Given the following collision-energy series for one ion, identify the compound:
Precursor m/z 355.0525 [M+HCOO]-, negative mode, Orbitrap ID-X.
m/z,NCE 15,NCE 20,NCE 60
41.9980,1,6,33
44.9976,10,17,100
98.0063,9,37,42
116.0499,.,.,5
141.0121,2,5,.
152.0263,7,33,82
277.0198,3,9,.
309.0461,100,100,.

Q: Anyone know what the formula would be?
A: C14H15ClN2O2S
Q: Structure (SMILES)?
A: COC(CNC(=O)Nc1cccs1)c1ccccc1Cl
